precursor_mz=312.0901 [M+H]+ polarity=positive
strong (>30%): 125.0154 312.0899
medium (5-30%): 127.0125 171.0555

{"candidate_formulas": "C17H14ClN3O (+0.9 ppm), C12H19F2NO2S2 (+1.0 ppm), C18H9N5O (+6.8 ppm); 53 CHNOPSFCl formulas within 10 ppm", "formula": "C17H14ClN3O", "fragments": "171.0555 C10H7N2O+; 125.0154 C7H6Cl+", "diagnostic_ions": "125.0154 = chlorobenzyl", "smiles": "O=C(NCc1ccc(Cl)cc1)c1cccc(-n2cccn2)c1", "name": "N-[(4-chlorophenyl)methyl]-3-(1H-pyrazol-1-yl)benzamide", "instrument": "Bruker timsTOF Pro 2", "collision_energy": "20 eV", "ccs": "182.5"}
